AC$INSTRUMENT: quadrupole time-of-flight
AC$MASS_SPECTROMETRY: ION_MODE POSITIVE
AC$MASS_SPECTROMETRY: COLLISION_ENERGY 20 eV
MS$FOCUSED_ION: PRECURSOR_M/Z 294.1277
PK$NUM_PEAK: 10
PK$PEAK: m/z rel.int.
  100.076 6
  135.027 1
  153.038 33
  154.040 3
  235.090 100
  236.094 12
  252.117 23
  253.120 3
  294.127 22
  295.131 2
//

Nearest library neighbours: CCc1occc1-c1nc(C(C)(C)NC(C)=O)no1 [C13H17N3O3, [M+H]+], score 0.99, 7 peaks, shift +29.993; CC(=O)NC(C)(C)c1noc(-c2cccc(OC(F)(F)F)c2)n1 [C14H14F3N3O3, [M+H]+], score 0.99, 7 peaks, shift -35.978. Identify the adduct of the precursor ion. [M+H]+. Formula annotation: C14H19N3O2S. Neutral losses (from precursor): C2H2O (ketene) to 252.117. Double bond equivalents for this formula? 7. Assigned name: N-(2-{5-[3-(propan-2-yl)thiophen-2-yl]-1,2,4-oxadiazol-3-yl}propan-2-yl)acetamide. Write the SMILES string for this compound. CC(=O)NC(C)(C)c1noc(-c2sccc2C(C)C)n1.
